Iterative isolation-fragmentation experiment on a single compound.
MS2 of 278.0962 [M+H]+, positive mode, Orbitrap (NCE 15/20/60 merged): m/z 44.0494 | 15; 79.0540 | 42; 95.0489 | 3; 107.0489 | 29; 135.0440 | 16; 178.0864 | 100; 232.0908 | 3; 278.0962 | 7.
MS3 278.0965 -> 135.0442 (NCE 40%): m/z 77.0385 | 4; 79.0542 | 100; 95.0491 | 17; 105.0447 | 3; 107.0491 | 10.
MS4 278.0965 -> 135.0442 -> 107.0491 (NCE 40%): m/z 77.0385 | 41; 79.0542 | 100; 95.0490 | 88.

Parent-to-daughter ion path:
C13H16N3O2S+ -(C5H9N3S)-> C8H7O2+ -(CO)-> C7H7O+
{"formula": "C13H15N3O2S", "name": "2-{methyl[(5-methyl-1,3,4-thiadiazol-2-yl)methyl]amino}-2-phenylacetic acid", "smiles": "Cc1nnc(CN(C)C(C(=O)O)c2ccccc2)s1"}
